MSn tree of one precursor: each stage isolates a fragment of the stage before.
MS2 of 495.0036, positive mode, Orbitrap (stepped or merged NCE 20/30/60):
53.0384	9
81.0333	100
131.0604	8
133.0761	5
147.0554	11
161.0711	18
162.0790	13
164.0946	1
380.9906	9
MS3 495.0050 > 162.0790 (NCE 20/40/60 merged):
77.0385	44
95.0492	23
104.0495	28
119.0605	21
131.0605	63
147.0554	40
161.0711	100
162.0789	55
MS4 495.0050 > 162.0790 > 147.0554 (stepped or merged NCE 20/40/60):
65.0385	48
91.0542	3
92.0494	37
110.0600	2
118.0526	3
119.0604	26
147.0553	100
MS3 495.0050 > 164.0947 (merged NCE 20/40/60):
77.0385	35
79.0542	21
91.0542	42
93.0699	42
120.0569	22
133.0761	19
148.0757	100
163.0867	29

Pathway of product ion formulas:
C20H20BrN2O4S2+ -(C11H10BrO3S2)-> C9H10N2O+ -(CH3)-> C8H7N2O+
C20H20BrN2O4S2+ -(C11H8BrO3S2)-> C9H12N2O+
How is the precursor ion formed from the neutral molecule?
[M+H]+
Formula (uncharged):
C20H19BrN2O4S2
Candidate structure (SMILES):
COc1ccc(C=NNS(=O)(=O)c2ccc(Br)cc2)cc1CSCc1ccco1
